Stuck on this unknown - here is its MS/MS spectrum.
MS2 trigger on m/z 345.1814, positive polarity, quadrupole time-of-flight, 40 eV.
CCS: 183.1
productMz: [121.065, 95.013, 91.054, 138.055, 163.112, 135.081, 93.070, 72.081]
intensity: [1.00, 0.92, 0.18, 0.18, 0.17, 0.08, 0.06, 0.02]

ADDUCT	[M+H]+
FORMULA	C19H24N2O4
SMILES	COc1ccccc1C(C)(C)CNC(=O)C(C)NC(=O)c1ccoc1
